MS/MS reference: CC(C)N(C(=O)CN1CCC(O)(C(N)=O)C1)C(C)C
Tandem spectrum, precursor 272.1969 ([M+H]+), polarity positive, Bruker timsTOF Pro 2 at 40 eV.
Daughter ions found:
x=125.071, rel_int=100, ann=C6H9N2O+
x=143.082, rel_int=96, ann=C6H11N2O2+
x=98.060, rel_int=31, ann=C5H8NO+
x=108.045, rel_int=15, ann=C6H6NO+
x=96.045, rel_int=5, ann=C5H6NO+
x=126.055, rel_int=4, ann=C6H8NO2+
x=86.061, rel_int=3, ann=C4H8NO+
x=83.061, rel_int=3, ann=C4H7N2+
x=80.050, rel_int=2, ann=C5H6N+
x=82.066, rel_int=2, ann=C5H8N+
